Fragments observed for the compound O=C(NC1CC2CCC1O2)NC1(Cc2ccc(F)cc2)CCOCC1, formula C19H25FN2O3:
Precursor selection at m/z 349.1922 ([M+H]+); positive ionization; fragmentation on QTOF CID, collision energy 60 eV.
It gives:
high (> 30 %): [109.045 [C7H6F+]]
mid (5–30 %): [77.039 [C6H5+],79.055 [C6H7+],83.030,96.082 [C6H10N+],97.066 [C6H9O+],114.092 [C6H12NO+],127.055,146.054 [C10H7F+],147.061 [C10H8F+],149.077 [C10H10F+],160.068 [C11H9F+]]
low (≤ 5 %): [72.044 [C3H6NO+],133.046 [C9H6F+],134.053 [C9H7F+]]
